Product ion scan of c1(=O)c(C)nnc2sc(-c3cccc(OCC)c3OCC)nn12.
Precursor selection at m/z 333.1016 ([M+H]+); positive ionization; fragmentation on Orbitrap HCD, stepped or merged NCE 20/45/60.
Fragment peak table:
333.1011 (999), 289.0393 (188), 261.0443 (132), 143.0148 (83), 135.0314 (80), 115.0198 (62), 304.0624 (56), 202.0613 (51), 162.0549 (47), 248.0363 (44), 121.0396 (40), 276.0315 (39)
